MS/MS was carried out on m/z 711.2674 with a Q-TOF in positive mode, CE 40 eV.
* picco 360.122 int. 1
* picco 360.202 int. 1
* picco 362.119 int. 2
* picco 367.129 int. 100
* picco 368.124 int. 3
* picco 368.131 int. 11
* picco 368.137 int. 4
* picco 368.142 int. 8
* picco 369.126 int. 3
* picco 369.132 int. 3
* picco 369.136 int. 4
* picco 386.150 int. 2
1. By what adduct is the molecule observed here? [2M+Na]+
2. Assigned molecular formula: C15H24N2O5S
3. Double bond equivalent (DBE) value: 5
